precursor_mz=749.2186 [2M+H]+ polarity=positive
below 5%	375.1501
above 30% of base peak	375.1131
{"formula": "C17H18N4O4S", "instrument": "Bruker timsTOF Pro 2", "collision_energy": "20 eV", "ccs": "259.4"}
